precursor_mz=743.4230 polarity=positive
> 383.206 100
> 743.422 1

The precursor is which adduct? [2M+Na]+. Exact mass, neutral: 360.2161. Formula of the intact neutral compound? C19H28N4O3. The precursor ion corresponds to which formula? C38H56N8NaO6+. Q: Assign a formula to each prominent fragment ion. 383.206 C19H28N4NaO3+. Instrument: Bruker timsTOF Pro 2. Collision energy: 20/40/60 eV combined. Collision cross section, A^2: 269.6.
